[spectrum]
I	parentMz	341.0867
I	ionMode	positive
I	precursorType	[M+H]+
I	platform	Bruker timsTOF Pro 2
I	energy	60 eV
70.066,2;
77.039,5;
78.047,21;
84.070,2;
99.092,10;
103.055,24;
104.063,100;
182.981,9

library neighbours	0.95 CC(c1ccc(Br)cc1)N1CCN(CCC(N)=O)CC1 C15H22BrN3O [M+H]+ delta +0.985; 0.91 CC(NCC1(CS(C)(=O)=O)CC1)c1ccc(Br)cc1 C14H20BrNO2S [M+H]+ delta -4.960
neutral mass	340.0786
formula	C15H21BrN2O2
precursor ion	C15H22BrN2O2+
fragments	182.981 C8H8Br+, 104.063 C8H8+, 103.055 C8H7+, 99.092 C5H11N2+, 78.047 C6H6+, 77.039 C6H5+
rdbe	6
smiles	CC(c1ccc(Br)cc1)N1CCN(CCC(=O)O)CC1
